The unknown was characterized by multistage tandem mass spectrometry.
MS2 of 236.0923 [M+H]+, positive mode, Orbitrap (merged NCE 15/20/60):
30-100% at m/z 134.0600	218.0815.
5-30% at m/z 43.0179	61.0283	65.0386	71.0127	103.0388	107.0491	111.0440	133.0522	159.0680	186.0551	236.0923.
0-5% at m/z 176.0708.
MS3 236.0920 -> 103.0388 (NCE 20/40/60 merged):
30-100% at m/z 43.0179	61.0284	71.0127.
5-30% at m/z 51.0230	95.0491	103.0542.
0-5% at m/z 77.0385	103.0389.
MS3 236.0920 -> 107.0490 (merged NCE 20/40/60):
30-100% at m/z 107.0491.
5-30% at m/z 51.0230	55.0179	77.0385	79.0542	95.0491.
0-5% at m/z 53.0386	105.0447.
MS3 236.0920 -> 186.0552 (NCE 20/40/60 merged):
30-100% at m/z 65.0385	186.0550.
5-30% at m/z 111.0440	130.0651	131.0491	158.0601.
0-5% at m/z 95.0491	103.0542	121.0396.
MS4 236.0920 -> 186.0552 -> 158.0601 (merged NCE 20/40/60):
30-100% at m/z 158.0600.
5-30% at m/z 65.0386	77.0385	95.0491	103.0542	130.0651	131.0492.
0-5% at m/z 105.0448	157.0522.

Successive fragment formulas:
C12H14NO4+ -(C8H7NO)-> C4H7O3+
C12H14NO4+ -(CH6O2)-> C11H8NO2+ -(CO)-> C10H8NO+
formula: C12H13NO4
smiles: C(=O)(CC1CC(c2ccc(O)cc2)=NO1)OC
name: 3-(4-HYDROXYPHENYL)-4,5-DIHYDRO-5-ISOXAZOLE-ACETIC ACID METHYL ESTER
